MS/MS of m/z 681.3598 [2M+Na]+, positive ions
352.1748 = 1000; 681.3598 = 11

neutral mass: 329.1852
formula: C17H23N5O2
precursor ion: C34H46N10NaO4+
fragments: 352.1748 C17H23N5NaO2+
instrument: Bruker timsTOF Pro 2
collision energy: 20 eV
ccs: 239.5
